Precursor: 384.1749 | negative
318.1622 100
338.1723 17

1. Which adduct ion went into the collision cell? [M+HCOO]-
2. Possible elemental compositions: C20H25N3S (-0.7 ppm), C17H23F2N3O2 (+2.5 ppm), C22H26ClN (+3.9 ppm), C16H31ClFNOS (-9.4 ppm), C15H22F5N3 (+9.8 ppm); 31 CHNOPSFCl formulas within 10 ppm
3. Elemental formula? C17H23F2N3O2
4. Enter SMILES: CC(=O)N1CCN(CCNC(=O)CCc2cccc(F)c2F)CC1
5. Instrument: Bruker timsTOF Pro 2
6. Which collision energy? 20 eV
7. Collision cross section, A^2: 190.8
